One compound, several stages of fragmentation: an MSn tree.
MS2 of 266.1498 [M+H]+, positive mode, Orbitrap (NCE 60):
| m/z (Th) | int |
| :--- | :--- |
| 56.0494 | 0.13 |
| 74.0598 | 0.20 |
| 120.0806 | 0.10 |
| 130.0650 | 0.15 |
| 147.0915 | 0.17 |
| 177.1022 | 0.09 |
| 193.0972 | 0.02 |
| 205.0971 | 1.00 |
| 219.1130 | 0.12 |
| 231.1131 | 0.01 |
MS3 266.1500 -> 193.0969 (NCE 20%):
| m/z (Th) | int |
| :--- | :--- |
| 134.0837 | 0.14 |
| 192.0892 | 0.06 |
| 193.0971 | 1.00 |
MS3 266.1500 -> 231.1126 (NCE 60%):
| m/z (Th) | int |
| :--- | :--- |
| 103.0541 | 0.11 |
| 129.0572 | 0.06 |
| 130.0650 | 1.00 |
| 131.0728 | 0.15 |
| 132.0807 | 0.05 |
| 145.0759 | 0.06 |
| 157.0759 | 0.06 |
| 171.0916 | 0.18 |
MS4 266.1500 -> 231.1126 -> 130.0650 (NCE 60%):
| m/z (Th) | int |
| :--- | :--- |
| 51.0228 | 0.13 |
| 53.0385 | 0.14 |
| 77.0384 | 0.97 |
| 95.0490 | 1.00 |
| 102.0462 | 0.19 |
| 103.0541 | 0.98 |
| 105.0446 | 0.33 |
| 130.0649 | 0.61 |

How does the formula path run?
C13H20N3O3+ -(C3H7NO)-> C10H13N2O2+
C13H20N3O3+ -(H5NO)-> C13H15N2O2+ -(C4H7NO2)-> C9H8N+
1. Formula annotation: C13H19N3O3
2. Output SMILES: NCC(O)CNc1ccc(N2CCOCC2=O)cc1
3. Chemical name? 4-[4-[[(2S)-3-amino-2-hydroxypropyl]amino]phenyl]morpholin-3-one
